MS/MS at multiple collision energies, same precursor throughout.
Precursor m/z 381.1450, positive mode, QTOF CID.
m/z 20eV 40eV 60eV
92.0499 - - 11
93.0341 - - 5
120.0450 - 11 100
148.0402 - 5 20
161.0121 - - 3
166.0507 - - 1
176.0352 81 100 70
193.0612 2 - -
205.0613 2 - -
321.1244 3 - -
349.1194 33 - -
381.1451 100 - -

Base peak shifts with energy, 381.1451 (C21H21N2O5+) first, then 120.0450 (C7H6NO+) at the top of the ramp.
adduct	[M+H]+
fragments	349.1194 C20H17N2O4+; 176.0352 C9H6NO3+; 148.0402 C8H6NO2+; 120.0450 C7H6NO+; 92.0499 C6H6N+
formula	C21H20N2O5
smiles	c1cccc(C2CN(C(=O)c3cccc4c3oc(=O)n4C)CC2C(=O)OC)c1
